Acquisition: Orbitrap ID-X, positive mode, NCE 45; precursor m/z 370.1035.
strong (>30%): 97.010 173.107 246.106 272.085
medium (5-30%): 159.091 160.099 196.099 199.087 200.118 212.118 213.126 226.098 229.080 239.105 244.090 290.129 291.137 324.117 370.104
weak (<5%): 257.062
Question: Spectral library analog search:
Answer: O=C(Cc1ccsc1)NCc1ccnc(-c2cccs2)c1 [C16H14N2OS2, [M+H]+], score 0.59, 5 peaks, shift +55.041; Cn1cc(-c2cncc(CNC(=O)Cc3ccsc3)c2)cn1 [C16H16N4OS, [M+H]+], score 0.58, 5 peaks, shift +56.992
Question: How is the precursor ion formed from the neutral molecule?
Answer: [M+H]+
Question: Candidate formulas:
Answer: C8H19ClF3N7O2S (+0.2 ppm), C19H19N3OS2 (-2.0 ppm), C13H16ClF4N5O (-4.7 ppm); 60 CHNOPSFCl formulas within 5 ppm
Question: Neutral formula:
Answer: C19H19N3OS2
Question: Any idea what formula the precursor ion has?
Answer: C19H20N3OS2+
Question: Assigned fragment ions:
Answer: 272.085 C14H14N3OS+, 246.106 C13H16N3S+, 97.010 C5H5S+
Question: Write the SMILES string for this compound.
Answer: Cc1cccc(-n2nc3c(c2NC(=O)Cc2cccs2)CSC3)c1C
